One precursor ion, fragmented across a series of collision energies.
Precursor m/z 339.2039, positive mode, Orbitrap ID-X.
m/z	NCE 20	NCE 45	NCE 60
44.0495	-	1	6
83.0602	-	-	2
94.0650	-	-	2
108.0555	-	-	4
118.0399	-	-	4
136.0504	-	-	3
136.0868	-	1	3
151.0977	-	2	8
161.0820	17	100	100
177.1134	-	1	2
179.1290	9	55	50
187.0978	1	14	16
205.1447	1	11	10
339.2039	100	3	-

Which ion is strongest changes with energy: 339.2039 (C17H23N8+) at the low end, 161.0820 (C8H9N4+) at the high end.
What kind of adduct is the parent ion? [M+H]+. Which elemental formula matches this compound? C17H22N8. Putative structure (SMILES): CCNc1cc(C)nc(N2CCN(c3ncnc4[nH]ccc34)CC2)n1.
